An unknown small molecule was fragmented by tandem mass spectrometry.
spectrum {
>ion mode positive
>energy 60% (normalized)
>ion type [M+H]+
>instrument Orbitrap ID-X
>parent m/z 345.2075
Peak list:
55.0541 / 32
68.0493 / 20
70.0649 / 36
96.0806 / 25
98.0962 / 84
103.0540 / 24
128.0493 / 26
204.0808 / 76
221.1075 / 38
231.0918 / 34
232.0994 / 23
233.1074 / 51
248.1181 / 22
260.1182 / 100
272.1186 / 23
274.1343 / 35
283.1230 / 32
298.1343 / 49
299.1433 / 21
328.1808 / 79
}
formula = C22H24N4
smiles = NCC1CCN(c2cnc(-c3ccccc3)c(-c3ccccc3)n2)CC1
name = 1-(5,6-DIPHENYL-2-PYRAZINYL)-4-PIPERIDINEMETHANAMINE
